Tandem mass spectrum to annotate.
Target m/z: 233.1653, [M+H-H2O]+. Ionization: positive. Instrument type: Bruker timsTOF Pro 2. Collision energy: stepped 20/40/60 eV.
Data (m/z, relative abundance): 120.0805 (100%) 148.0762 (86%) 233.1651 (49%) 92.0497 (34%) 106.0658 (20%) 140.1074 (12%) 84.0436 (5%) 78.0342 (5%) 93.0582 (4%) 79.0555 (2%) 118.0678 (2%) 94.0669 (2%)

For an [M+H-H2O]+ ion, the uncharged species has mass 233.1653 + 17.0033 = 250.1686 Da.
7 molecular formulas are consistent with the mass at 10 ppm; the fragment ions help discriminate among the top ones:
C14H22N2O2 +1.8 ppm, 99%
C11H23FN2O3 -2.7 ppm, 9%
C7H19FN8O +8.0 ppm, 41%
Assigned: C14H22N2O2; ppm error +1.8; rings + double bonds 5.
Here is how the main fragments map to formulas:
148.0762 C9H10NO+, loss of C5H11N
140.1074 C8H14NO+, loss of C6H7N
120.0805 C8H10N+, loss of C6H11NO
106.0658 C7H8N+, loss of C7H13NO
92.0497 C6H6N+, loss of C8H15NO
Confirmed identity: N-(2-hydroxy-3-methylbutyl)-4-(pyridin-2-yl)butanamide, C14H22N2O2, CC(C)C(O)CNC(=O)CCCc1ccccn1
